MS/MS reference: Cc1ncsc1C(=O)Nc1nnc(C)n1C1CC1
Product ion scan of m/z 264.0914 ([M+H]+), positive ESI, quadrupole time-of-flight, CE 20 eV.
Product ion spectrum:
  100.023/30
  126.002/18
  139.099/3
  165.078/100
  237.081/5
  264.092/79
